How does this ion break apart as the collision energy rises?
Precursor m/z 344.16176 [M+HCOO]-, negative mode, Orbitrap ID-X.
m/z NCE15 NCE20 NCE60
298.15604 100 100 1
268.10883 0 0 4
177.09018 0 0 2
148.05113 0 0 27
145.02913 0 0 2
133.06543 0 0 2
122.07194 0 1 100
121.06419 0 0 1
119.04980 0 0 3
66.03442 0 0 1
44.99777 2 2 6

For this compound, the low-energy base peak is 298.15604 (C17H20N3O2-) and the high-energy base peak is 122.07194 (C6H8N3-).
Assigned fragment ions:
298.15604 C17H20N3O2-; 148.05113 C7H6N3O-; 122.07194 C6H8N3-
Formula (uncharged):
C17H21N3O2
Report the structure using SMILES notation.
COc1ccc(CC(C)C(=O)Nc2cc(C3CC3)[nH]n2)cc1
